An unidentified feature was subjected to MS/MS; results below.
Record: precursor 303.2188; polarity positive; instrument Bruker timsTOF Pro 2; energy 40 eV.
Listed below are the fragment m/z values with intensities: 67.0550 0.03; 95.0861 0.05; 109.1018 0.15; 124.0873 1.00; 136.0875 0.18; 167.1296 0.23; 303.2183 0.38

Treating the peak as [M+H]+ leaves a neutral of 303.2188 - 1.0073 = 302.2115 Da.
9 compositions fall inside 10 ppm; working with C17H26N4O (+2.9 ppm; RDBE 7).
Assigned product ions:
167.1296 C8H15N4+, loss of C9H12O
136.0875 C7H10N3+, loss of C10H17NO
124.0873 C6H10N3+, loss of C11H17NO
109.1018 C8H13+, loss of C9H14N4O
95.0861 C7H11+, loss of C10H16N4O
67.0550 C5H7+, loss of C12H20N4O
Fragment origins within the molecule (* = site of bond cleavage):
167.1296 *N(C)Cc1nnc(C2CC2)n1C
136.0875 *Cc1nnc(C2CC2)n1C
124.0873 *c1nnc(C2CC2)n1C
109.1018 *CC1CC2CCC1C2
Compound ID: 2-{bicyclo[2.2.1]heptan-2-yl}-N-[(5-cyclopropyl-4-methyl-4H-1,2,4-triazol-3-yl)methyl]-N-methylacetamide; molecular formula C17H26N4O; SMILES CN(Cc1nnc(C2CC2)n1C)C(=O)CC1CC2CCC1C2
